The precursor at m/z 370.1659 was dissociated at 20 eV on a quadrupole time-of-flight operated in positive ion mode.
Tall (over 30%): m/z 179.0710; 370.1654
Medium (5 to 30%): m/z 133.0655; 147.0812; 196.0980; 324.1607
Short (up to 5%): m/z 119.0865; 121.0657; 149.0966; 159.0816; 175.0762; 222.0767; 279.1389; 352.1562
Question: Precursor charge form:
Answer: [M+H]+
Question: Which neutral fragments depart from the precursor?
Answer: CH2O2 (formic acid (or H2O + CO)) to 324.1607
Question: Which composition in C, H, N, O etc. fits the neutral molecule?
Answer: C21H23NO5
Question: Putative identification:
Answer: 2-(4-{2-[(5,6-dimethyl-2,3-dihydro-1-benzofuran-2-yl)formamido]ethyl}phenoxy)acetic acid
Question: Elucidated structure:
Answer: Cc1cc2c(cc1C)OC(C(=O)NCCc1ccc(OCC(=O)O)cc1)C2
